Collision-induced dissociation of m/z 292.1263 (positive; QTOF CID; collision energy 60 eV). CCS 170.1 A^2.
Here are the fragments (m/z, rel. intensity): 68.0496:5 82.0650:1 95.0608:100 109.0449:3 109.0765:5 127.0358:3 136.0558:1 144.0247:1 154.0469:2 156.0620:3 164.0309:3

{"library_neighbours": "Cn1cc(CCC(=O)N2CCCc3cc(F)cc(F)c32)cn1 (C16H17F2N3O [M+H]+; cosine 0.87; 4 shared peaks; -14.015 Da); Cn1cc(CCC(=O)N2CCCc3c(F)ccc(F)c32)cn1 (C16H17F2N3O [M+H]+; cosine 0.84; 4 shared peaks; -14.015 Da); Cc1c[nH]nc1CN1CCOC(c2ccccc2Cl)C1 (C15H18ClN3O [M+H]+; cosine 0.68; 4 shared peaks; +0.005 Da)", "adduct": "[M+H]+", "formula": "C15H15F2N3O", "fragments": "127.0358 C7H5F2+; 109.0765 C6H9N2+; 95.0608 C5H7N2+; 68.0496 C4H6N+", "diagnostic_ions": "109.0449 = fluorobenzyl", "smiles": "c1(CCC(=O)N2CCc3c(F)ccc(F)c32)cnn(C)c1", "name": "1-(4,7-difluoro-2,3-dihydro-1H-indol-1-yl)-3-(1-methyl-1H-pyrazol-4-yl)propan-1-one"}
